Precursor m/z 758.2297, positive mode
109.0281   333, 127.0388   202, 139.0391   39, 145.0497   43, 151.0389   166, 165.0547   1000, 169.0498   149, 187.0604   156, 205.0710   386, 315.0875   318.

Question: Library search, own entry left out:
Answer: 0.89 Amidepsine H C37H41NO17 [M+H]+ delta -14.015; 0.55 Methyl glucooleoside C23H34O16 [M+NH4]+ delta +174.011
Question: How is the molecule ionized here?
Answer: [M+H]+
Question: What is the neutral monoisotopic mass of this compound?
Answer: 757.2218
Question: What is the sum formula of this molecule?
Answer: C36H39NO17
Question: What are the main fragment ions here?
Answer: 315.0875 C17H15O6+, 205.0710 C8H13O6+, 165.0547 C9H9O3+, 127.0388 C6H7O3+, 109.0281 C6H5O2+
Question: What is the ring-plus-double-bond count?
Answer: 18
Question: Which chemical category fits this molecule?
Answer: Tannins / Hydrolyzable tannins
Question: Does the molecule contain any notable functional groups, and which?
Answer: carboxylic acid, ester, amide, phenol, alcohol, methoxy, glycoside
Question: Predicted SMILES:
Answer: COc1cc(C)c(C(=O)Oc2cc(C)c(C(=O)Oc3cc(C)c(C(=O)NC(C)C(=O)O)c(O)c3)c(OC3OC(CO)C(O)C(O)C3OC(C)=O)c2)c(O)c1
Question: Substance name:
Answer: Amidepsine I
Question: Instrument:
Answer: Orbitrap ID-X
Question: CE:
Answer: NCE 20%
